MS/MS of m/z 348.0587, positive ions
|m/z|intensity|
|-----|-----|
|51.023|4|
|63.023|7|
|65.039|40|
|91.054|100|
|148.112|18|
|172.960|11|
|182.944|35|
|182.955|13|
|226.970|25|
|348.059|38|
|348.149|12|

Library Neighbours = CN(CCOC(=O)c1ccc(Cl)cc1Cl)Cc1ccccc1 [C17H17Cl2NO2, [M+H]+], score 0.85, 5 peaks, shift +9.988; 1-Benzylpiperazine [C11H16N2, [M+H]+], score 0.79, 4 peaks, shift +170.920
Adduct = [M+H]+
Formula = C17H18BrNO2
Fragments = 226.970 C9H8BrO2+; 182.944 C7H4BrO+; 91.054 C7H7+
Smiles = CN(CCOC(=O)c1cccc(Br)c1)Cc1ccccc1
Instrument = Orbitrap ID-X, MSn scans merged into one pseudo-MS2
Collision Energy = stepped or merged NCE 20/30/40/60
